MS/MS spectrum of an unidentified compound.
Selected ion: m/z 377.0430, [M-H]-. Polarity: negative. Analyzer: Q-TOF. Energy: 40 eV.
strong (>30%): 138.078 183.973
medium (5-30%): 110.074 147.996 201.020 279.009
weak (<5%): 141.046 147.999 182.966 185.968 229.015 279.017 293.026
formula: C14H12Cl2N8O
smiles: O=C(c1cnnn1-c1cccc(Cl)c1Cl)N1CCCC1c1nnn[nH]1
